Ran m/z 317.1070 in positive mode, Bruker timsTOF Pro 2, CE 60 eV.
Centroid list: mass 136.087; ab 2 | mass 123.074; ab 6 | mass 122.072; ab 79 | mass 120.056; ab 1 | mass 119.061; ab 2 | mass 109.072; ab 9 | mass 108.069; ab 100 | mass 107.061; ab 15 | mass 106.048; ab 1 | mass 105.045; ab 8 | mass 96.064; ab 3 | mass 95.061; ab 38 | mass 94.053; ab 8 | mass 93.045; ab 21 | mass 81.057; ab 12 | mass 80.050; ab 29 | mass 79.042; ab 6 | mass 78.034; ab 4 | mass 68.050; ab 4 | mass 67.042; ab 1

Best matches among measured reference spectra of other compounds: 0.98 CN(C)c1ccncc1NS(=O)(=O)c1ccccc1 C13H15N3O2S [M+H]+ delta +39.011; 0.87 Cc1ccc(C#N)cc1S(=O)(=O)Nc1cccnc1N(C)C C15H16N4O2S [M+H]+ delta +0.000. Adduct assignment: [M+H]+. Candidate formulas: C15H16N4O2S (+1.0 ppm), C9H18F2N4O4S (-6.2 ppm), C11H18F2O8 (+8.7 ppm), C12H26ClO3PS (-10.0 ppm); 60 CHNOPSFCl formulas within 10 ppm. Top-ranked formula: C15H16N4O2S. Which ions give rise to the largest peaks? 122.072 C6H8N3+, 108.069 C6H8N2+, 95.061 C5H7N2+. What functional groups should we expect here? nitrile, sulfonamide, benzene ring, pyridine. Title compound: 4-cyano-N-[4-(dimethylamino)pyridin-3-yl]-2-methylbenzene-1-sulfonamide. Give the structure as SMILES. Cc1cc(C#N)ccc1S(=O)(=O)Nc1cnccc1N(C)C.
